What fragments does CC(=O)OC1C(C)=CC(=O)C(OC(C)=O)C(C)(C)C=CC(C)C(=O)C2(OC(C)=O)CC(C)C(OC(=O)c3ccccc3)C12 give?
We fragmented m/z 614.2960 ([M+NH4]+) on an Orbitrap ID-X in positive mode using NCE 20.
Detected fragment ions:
mass | abundance | ion
105.033 | 66 | C7H5O+
213.128 | 80 | 
251.180 | 148 | 
267.175 | 157 | 
285.185 | 1000 | 
295.170 | 425 | 
313.180 | 290 | 
327.196 | 59 | 
355.191 | 206 | C22H27O4+
373.202 | 56 | C22H29O5+
407.222 | 55 | 
477.227 | 83 | C29H33O6+
